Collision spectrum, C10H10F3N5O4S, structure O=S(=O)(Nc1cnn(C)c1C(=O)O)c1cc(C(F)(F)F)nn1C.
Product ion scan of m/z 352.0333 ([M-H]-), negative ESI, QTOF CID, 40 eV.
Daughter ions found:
peaks = [(149.0332, 100), (212.9942, 40), (308.0432, 35), (229.0575, 10), (79.0292, 9), (150.0324, 6), (293.0192, 5), (150.0047, 3), (68.9951, 3), (165.0281, 2), (217.0697, 2), (129.0264, 2)]
